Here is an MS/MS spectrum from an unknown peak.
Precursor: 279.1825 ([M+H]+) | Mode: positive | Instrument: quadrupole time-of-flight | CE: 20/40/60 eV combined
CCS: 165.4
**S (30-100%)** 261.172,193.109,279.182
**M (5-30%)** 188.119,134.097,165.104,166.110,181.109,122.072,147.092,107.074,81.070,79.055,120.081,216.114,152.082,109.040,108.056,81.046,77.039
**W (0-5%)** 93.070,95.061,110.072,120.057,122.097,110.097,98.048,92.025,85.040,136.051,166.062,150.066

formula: C14H22N4O2
name: 6-{[(2-hydroxycyclopentyl)methyl](methyl)amino}-N,N-dimethylpyrazine-2-carboxamide
smiles: CN(C)C(=O)c1cncc(N(C)CC2CCCC2O)n1
